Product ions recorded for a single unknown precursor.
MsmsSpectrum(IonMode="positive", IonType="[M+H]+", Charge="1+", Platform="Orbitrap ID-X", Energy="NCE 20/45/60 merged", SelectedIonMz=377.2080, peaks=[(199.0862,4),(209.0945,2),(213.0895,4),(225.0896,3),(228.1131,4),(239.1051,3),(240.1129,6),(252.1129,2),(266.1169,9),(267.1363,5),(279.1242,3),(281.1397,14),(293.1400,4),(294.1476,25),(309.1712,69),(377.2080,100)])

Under [M+H]+, neutral M equals 377.2080 - 1.0073 = 376.2007 Da.
The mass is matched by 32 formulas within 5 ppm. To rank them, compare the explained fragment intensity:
C21H24N6O -1.2 ppm, 98%
C18H33FN2OS2 -3.0 ppm, 96%
C10H29FN8O4S -2.5 ppm, 90%
C13H28N8O3S +0.6 ppm, 85%
m/z 209.0945: C13H11N3+ (C21H24N6O); unassigned (C18H33FN2OS2).
Selected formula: C21H24N6O (error -1.2 ppm, RDBE 13).
Fragments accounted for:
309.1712 C18H21N4O+, loss of C3H4N2
294.1476 C17H18N4O+, loss of C4H7N2
293.1400 C17H17N4O+, loss of C4H8N2
281.1397 C16H17N4O+, loss of C5H8N2
267.1363 C14H15N6+, loss of C7H10O
266.1169 C15H14N4O+, loss of C6H11N2
240.1129 C14H14N3O+, loss of C7H11N3
Putative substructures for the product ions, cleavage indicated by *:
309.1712 *CCCNc1cc(C)nc2c(-c3ccccc3OC)c(C)nn12
294.1476 *CCNc1cc(C)nc2c(-c3ccccc3OC)c(C)nn12
293.1400 *CCNc1cc(C)nc2c(-c3ccccc3OC)c(C)nn12
281.1397 *CNc1cc(C)nc2c(-c3ccccc3OC)c(C)nn12
Annotation: COc1ccccc1-c1c(C)nn2c(NCCCn3ccnc3)cc(C)nc12, C21H24N6O
